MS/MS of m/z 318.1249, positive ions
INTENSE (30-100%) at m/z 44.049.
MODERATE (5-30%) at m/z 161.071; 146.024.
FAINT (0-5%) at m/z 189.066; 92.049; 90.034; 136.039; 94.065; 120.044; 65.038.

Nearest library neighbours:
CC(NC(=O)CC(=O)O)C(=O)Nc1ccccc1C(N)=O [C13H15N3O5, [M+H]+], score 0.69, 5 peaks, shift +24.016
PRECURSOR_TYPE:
[M+H]+
What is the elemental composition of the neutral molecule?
C16H16FN3O3
What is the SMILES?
NC(=O)c1cccc(NC(=O)NCCOc2ccc(F)cc2)c1
Instrument:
Orbitrap ID-X
Energy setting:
60% (normalized)
